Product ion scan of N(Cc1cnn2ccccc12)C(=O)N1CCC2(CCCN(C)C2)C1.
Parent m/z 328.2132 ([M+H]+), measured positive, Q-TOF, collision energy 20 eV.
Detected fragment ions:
119.0604,52 C7H7N2+; 131.0604,999 C8H7N2+; 181.1339,57 C10H17N2O+; 210.1601,120 C11H20N3O+
Ion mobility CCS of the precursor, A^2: 172.7
